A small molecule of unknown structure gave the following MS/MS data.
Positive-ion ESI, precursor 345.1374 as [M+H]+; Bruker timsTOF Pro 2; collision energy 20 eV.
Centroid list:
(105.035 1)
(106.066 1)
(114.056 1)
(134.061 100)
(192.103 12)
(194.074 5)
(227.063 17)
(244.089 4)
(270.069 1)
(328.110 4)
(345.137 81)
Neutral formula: C19H21ClN2O2. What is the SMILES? CC1COC(c2ccccc2Cl)CN1C(=O)c1ccc(CN)cc1. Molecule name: 1-{4-[2-(2-chlorophenyl)-5-methylmorpholine-4-carbonyl]phenyl}methanamine.
